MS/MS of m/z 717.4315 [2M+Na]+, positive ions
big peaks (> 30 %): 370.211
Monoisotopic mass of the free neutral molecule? 347.2209
Assigned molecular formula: C19H29N3O3
Which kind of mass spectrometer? Bruker timsTOF Pro 2
CE: 20/40/60 eV combined
CCS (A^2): 256.4
